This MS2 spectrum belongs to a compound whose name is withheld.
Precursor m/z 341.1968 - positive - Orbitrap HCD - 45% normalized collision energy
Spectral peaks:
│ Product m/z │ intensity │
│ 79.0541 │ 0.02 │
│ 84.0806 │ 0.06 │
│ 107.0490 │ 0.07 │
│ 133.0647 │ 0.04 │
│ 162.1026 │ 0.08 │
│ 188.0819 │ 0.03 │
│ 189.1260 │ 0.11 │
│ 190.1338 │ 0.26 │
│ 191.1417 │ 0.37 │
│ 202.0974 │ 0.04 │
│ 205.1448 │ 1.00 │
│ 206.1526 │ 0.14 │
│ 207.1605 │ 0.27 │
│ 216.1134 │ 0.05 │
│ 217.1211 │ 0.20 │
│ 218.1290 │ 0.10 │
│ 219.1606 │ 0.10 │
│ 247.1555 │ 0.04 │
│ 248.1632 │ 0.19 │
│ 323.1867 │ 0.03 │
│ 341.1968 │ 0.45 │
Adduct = [M+H]+
Precursor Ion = C19H25N4O2+
Fragments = 207.1605 C11H19N4+, 205.1448 C11H17N4+, 191.1417 C11H17N3+
Diagnostic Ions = 84.0806 = tetrahydropyridinium (piperidine type)
Formula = C19H24N4O2
Groups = amide, aniline nitrogen, benzene ring, piperidine, pyrimidine
Smiles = Cc1cc(CNC(=O)COc2ccccc2)nc(N2CCCCC2)n1
